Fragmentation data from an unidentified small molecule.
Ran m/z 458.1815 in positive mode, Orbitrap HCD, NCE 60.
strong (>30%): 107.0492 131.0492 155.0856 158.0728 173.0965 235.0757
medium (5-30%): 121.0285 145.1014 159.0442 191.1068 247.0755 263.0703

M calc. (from [M+NH4]+): 458.1815 - 18.0338 = 440.1477 Da
Filtering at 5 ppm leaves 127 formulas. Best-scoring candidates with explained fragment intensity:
C20H21ClN8O2 +0.2 ppm, 100%
C25H28O3S2 -0.7 ppm, 100%
C24H24O8 +1.3 ppm, 100%
Tied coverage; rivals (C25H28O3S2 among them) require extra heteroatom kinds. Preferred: C24H24O8, +1.3 ppm, RDBE 13.
Top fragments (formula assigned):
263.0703 C17H11O3+, loss of C7H17NO5
191.1068 C12H15O2+, loss of C12H13NO6
173.0965 C12H13O+, loss of C12H15NO7
159.0442 C10H7O2+, loss of C14H21NO6
158.0728 C11H10O+, loss of C13H18NO7
155.0856 C12H11+, loss of C12H17NO8
145.1014 C11H13+, loss of C13H15NO8
131.0492 C9H7O+, loss of C15H21NO7
107.0492 C7H7O+, loss of C17H21NO7; hydroxybenzyl
Biosynthetic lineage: Shikimates and Phenylpropanoids; Lignans; Neolignans
Typical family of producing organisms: Trichocomaceae
What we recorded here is Butyrolactone III, with formula C24H24O8 and SMILES COC(=O)C1(Cc2ccc(O)c(CC3OC3(C)C)c2)OC(=O)C(O)=C1c1ccc(O)cc1.
